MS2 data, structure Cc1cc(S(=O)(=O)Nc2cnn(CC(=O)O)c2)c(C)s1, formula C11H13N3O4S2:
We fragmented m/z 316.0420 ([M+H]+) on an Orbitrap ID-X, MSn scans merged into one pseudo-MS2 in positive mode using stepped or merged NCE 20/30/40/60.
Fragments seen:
High, > 30 %: m/z 140.0451 [C5H6N3O2+], 86.0235, 58.0286
Mid, 5–30 %: m/z 316.0420 [C11H14N3O4S2+], 270.0366 [C10H12N3O2S2+], 174.9881 [C6H7O2S2+], 112.0503 [C4H6N3O+], 111.0261 [C6H7S+], 97.0633 [C4H7N3+], 96.0553 [C4H6N3+], 84.0555 [C3H6N3+], 70.0524, 69.0444 [C3H5N2+], 67.0541, 57.0446
Low, ≤ 5 %: m/z 158.9930 [C6H7OS2+], 141.0529 [C5H7N3O2+], 127.0210, 76.0391, 43.0291
